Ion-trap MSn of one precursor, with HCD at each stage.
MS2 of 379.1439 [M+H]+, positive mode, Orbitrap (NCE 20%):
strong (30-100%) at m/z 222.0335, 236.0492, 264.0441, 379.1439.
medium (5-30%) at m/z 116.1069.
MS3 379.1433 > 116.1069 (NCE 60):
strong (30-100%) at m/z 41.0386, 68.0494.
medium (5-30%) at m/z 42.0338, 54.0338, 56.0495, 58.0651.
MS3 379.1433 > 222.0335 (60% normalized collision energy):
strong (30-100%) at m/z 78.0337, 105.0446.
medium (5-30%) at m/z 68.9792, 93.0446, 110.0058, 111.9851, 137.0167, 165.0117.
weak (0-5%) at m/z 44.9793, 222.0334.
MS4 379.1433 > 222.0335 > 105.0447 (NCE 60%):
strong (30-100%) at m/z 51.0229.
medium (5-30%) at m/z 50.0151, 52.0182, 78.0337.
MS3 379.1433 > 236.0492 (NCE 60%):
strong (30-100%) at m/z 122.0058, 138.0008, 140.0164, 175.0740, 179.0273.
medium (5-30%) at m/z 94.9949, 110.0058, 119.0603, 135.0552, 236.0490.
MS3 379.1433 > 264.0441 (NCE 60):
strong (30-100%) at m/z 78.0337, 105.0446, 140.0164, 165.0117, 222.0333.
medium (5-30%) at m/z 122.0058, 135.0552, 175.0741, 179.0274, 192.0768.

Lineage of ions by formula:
C17H23N4O4S+ -(C11H9N3O3S)-> C6H14NO+
C17H23N4O4S+ -(C8H15NO2)-> C9H8N3O2S+
C17H23N4O4S+ -(C7H13NO2)-> C10H10N3O2S+
C17H23N4O4S+ -(C6H13NO)-> C11H10N3O3S+
FORMULA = C17H22N4O4S
SMILES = c12c(SCC(=O)N3CC(C)OC(C)C3)ccnc1n(C)c(=O)n(C)c2=O
